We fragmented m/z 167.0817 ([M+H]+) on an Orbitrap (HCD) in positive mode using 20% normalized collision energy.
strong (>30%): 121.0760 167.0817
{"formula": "C8H10N2O2", "fragments": "121.0760 C7H9N2+", "smiles": "O=C(O)C1CCCc2[nH]cnc21"}
